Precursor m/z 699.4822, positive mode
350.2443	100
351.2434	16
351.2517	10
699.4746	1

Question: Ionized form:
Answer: [2M+H]+
Question: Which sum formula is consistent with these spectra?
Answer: C19H31N3O3
Question: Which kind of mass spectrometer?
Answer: Bruker timsTOF Pro 2
Question: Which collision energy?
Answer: 20 eV
Question: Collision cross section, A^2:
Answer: 289.6
